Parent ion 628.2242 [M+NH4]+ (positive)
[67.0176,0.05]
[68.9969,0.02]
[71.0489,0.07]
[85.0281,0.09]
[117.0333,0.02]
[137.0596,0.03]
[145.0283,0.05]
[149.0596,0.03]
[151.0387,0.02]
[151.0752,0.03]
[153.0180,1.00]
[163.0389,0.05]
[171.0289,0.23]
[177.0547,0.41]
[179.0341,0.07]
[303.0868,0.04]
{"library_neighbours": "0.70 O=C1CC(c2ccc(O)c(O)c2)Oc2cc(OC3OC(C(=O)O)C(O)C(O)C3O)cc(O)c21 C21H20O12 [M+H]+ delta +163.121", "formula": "C28H34O15", "fragments": "179.0341 C9H7O4+, 177.0547 C10H9O3+, 171.0289 C7H7O5+, 163.0389 C9H7O3+, 153.0180 C7H5O4+, 85.0281 C4H5O2+, 71.0489 C4H7O+, 67.0176 C4H3O+", "class": "Phenylpropanoids and polyketides > Flavonoids > Flavonoid glycosides", "groups": "ketone, phenol, alcohol, methoxy, glycoside, benzene ring", "smiles": "COc1ccc(C2CC(=O)c3c(O)cc(OC4OC(CO)C(O)C(O)C4OC4OC(C)C(O)C(O)C4O)cc3O2)cc1O", "name": "Neohesperidin", "reported_from": "Citrus reticulata, Citrus deliciosa, Citrus maxima, among others", "instrument": "Orbitrap ID-X", "collision_energy": "60% (normalized)"}
